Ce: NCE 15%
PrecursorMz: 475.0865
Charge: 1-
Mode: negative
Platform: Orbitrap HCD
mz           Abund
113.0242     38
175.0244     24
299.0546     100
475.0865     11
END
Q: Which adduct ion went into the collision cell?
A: [M-H]-
Q: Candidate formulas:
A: C19H32Cl2FO2PS2 (-1.0 ppm), C26H20O7S (+1.7 ppm), C20H22F2O9S (-3.1 ppm), C22H20O12 (-3.6 ppm); 233 CHNOPSFCl formulas within 5 ppm
Q: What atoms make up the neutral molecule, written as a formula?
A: C22H20O12
Q: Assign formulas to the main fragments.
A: 299.0546 C16H11O6-, 175.0244 C6H7O6-, 113.0242 C5H5O3-
Q: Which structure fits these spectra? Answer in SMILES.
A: COc1c(OC2OC(C(=O)O)C(O)C(O)C2O)cc2oc(-c3ccccc3O)cc(=O)c2c1O
